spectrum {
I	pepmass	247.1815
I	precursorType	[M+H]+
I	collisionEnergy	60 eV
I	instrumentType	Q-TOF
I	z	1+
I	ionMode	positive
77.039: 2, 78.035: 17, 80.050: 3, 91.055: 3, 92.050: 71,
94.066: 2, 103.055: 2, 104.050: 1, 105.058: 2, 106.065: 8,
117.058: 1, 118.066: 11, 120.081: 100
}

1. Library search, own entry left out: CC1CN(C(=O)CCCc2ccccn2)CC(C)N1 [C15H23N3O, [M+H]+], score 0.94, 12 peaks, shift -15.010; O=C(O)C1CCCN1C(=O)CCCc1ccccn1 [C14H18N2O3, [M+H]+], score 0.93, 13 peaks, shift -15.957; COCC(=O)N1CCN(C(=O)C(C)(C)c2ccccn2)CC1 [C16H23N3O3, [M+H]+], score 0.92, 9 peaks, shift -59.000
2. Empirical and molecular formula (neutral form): C15H22N2O
3. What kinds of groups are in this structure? amide, pyridine
4. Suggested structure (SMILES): N(C)(C(=O)CCCc1ccccn1)C1CCCC1
